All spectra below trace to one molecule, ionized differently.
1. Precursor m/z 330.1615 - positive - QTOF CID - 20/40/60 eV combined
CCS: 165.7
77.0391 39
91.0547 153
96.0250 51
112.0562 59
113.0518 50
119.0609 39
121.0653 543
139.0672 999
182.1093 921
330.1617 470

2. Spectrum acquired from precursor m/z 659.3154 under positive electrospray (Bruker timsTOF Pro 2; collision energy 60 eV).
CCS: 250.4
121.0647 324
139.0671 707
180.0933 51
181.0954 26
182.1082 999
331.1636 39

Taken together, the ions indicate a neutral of 329.1542 from 330.1615 as [M+H]+; 329.1541 from 659.3154 as [2M+H]+.
- Which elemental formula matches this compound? C18H20FN3O2
- Fragment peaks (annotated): from the [M+H]+ precursor, 182.1093 C9H13FN3+; 139.0672 C7H8FN2+; 121.0653 C8H9O+; 96.0250 C5H3FN+; 91.0547 C7H7+
- Structural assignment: COc1cccc(CC(=O)N2CCN(c3ncccc3F)CC2)c1
- Any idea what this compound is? 1-[4-(3-fluoropyridin-2-yl)piperazin-1-yl]-2-(3-methoxyphenyl)ethan-1-one
